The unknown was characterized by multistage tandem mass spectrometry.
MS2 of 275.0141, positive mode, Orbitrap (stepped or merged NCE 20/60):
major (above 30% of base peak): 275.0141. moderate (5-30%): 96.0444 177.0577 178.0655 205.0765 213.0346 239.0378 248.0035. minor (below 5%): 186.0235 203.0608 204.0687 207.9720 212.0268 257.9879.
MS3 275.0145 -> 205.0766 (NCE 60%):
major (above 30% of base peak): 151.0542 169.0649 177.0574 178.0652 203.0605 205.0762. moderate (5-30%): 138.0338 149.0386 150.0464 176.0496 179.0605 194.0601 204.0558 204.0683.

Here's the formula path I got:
C14H9Cl2N2+ -(Cl2)-> C14H9N2+
Question: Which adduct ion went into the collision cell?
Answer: [M+H]+
Question: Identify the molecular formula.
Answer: C14H8Cl2N2
Question: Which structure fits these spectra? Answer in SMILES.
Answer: N#CC(=Cc1cc(Cl)cc(Cl)c1)c1cccnc1
